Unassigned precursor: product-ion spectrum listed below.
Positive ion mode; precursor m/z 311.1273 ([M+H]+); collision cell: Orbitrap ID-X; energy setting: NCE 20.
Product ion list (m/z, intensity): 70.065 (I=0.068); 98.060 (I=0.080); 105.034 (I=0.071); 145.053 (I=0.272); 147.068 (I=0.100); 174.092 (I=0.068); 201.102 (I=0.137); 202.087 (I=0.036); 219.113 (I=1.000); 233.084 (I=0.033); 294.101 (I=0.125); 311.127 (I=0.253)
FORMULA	C14H19ClN4O2
GROUPS	amide, benzene ring
NAME	Cl-amidine
SMILES	NC(=O)C(CCCN=C(N)CCl)NC(=O)c1ccccc1
